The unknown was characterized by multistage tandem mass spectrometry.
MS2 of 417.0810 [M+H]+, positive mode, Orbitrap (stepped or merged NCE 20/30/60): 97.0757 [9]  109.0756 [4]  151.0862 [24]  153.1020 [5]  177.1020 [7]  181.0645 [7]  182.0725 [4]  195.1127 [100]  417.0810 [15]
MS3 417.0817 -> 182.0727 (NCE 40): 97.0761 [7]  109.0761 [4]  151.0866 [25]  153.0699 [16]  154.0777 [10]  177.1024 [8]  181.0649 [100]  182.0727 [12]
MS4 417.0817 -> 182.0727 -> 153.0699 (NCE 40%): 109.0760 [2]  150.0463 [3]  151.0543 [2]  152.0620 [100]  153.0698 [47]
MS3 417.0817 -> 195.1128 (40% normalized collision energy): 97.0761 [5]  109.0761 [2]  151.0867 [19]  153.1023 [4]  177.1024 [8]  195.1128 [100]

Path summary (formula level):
C20H22BrN2O3+ -(C7H12BrN2O2)-> C13H10O+ -(CHO)-> C12H9+
C20H22BrN2O3+ -(C10H7BrO)-> C10H15N2O2+
Question: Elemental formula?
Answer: C20H21BrN2O3
Question: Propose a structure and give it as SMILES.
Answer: CC(=O)c1c(C)nn(CC(O)COc2ccc3cc(Br)ccc3c2)c1C
